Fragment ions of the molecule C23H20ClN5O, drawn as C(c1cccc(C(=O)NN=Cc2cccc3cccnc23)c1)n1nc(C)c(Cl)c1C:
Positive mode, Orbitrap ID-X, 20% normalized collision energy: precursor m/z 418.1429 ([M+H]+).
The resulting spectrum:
Peak,peak_mz,RA,Annotation
1,418.143,100,C23H21ClN5O+
2,288.113,33,C18H14N3O+
3,247.063,12,C13H12ClN2O+
4,155.060,10,C10H7N2+
5,160.076,8,
6,265.073,7,
7,142.065,3,
8,260.107,2,
